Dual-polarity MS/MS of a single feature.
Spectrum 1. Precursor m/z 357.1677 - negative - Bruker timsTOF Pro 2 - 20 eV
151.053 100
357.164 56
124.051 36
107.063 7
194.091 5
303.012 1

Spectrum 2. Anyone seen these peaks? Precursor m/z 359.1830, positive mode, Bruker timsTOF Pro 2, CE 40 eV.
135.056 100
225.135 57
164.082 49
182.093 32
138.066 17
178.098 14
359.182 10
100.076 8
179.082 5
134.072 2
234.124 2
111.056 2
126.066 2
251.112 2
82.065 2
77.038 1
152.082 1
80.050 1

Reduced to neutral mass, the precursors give 358.1750 from 357.1677 as [M-H]-, 358.1757 from 359.1830 as [M+H]+.
What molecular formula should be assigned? C17H22N6O3. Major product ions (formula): from the [M-H]- precursor, 151.053 C7H7N2O2-, 124.051 C5H6N3O-, 107.063 C6H7N2-. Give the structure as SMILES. C1Cc2[nH]nc(C(=O)N3CCOC(CNc4nccn(C)c4=O)C3)c2C1.
